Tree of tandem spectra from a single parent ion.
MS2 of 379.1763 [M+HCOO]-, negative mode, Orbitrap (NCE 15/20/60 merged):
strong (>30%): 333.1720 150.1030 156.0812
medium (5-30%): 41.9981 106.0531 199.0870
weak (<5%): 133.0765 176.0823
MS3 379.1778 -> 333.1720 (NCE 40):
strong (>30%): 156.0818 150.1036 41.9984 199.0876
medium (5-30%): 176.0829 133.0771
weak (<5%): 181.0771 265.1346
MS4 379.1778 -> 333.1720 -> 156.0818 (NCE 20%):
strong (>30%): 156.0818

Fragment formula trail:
C21H23N4O3- -(CH2O2)-> C20H21N4O- -(C9H11N3O)-> C11H10N-
From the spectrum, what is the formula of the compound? C20H22N4O
Please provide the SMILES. C1CCCC(c2ncc[nH]2)N1C(=O)c1ccc(Cc2ccccc2)[nH]1
